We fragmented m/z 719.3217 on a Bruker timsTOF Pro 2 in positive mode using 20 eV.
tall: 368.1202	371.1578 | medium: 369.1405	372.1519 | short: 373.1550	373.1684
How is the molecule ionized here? [2M+Na]+
Empirical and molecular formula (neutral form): C16H23F3N2O3
